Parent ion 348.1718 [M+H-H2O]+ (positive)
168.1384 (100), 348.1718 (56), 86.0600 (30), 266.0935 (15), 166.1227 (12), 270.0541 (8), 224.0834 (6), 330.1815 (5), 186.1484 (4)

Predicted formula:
C18H24FN3O4
Which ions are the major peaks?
266.0935 C12H13FN3O3+; 224.0834 C10H11FN3O2+; 186.1484 C10H20NO2+; 168.1384 C10H18NO+; 166.1227 C10H16NO+; 86.0600 C4H8NO+
Structure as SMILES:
C1OCCN(C(=O)Nc2ccc(F)c(C(N)=O)c2)C1C1CCCCC1O
Instrument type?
Orbitrap ID-X
Collision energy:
20% (normalized)
